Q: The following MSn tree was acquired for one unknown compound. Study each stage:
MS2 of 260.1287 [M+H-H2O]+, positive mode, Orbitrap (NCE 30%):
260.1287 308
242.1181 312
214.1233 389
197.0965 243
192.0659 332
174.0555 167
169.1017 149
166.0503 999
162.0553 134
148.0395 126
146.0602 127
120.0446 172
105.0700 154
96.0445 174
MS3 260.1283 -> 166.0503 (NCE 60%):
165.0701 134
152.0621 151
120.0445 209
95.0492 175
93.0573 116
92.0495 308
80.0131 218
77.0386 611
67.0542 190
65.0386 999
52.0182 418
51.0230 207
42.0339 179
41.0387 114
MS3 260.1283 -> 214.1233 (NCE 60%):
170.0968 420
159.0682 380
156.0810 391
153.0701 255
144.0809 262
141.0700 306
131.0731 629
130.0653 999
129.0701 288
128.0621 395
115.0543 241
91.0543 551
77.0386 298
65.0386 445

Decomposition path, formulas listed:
C15H18NO3+ -(C7H10)-> C8H8NO3+
C15H18NO3+ -(CH2O2)-> C14H16NO+
1. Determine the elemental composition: C15H19NO4
2. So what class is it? Prenol lipids / Terpene lactones
3. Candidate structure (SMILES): CC(=CC(=O)CC12C(=O)OC3(C)CCC1CC32)C(N)=O
4. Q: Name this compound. Pinthunamide
